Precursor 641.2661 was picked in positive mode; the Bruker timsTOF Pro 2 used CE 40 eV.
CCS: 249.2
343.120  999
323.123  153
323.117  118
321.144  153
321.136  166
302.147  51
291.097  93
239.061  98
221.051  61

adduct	[2M+H]+
formula	C15H20N4O2S
